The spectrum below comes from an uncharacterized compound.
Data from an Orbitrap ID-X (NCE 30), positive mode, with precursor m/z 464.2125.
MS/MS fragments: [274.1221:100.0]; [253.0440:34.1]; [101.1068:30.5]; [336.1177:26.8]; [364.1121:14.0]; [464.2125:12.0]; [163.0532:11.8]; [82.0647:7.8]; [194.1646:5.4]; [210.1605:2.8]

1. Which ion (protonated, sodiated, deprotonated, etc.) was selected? [M+H]+
2. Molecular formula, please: C22H30FN5O3S
3. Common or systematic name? 1-(1-{[1-(4-FLUOROPHENYL)-3,5-DIMETHYL-1H-PYRAZOL-4-YL]SULFONYL}PIPERIDINE-4-CARBONYL)-4-METHYLPIPERAZINE
4. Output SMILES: Cc1nn(-c2ccc(F)cc2)c(C)c1S(=O)(=O)N1CCC(C(=O)N2CCN(C)CC2)CC1
